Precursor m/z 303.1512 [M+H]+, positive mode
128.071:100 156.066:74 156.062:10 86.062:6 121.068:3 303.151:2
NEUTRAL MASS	302.1442
FORMULA	C14H20F2N2O3
PRECURSOR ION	C14H21F2N2O3+
FRAGMENTS	156.066 C7H10NO3+; 156.062 C8H8F2N+; 128.071 C6H10NO2+; 86.062 C4H8NO+
SMILES	CC(=O)N1CC(O)CC1C(=O)N1CCC2(C)C(C1)C2(F)F
INSTRUMENT	Bruker timsTOF Pro 2
COLLISION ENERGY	20 eV
CCS	164.0
